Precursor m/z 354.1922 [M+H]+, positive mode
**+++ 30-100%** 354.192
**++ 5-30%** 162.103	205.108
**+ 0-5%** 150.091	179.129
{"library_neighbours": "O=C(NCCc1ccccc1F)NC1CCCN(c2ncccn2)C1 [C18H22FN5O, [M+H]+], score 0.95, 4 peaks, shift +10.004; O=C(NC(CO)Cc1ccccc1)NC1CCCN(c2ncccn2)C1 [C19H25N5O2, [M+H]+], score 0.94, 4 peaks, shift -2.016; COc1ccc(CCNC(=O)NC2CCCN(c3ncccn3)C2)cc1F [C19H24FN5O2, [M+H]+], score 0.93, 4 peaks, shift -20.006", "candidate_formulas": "C15H28FNO7 (-0.2 ppm), C19H23N5O2 (-0.7 ppm), C13H29Cl2N7 (-3.5 ppm); 17 CHNOPSFCl formulas within 5 ppm", "formula": "C19H23N5O2", "fragments": "205.108 C10H13N4O+, 179.129 C9H15N4+, 162.103 C9H12N3+", "smiles": "O=C(NC1CCCN(c2cccnn2)C1)C1CCOC1c1cccnc1", "instrument": "Orbitrap ID-X", "collision_energy": "20% (normalized)"}
